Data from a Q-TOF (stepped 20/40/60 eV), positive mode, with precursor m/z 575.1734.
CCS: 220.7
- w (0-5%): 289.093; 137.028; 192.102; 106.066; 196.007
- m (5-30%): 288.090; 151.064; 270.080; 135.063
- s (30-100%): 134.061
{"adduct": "[2M+H]+", "formula": "C12H17NO5S", "groups": "carboxylic acid; methoxy; aniline nitrogen; sulfonamide; benzene ring", "smiles": "C(C(C)OC)S(=O)(=O)Nc1ccc(C(=O)O)cc1C"}
